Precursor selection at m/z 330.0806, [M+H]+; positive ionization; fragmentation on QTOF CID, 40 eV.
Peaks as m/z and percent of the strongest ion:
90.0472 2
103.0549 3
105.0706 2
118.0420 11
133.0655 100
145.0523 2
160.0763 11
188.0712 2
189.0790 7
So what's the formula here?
C17H15NO4S
Structure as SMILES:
COc1ccc(-c2nc(CS(=O)(=O)c3ccccc3)co2)cc1
Common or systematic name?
4-[(benzenesulfonyl)methyl]-2-(4-methoxyphenyl)-1,3-oxazole
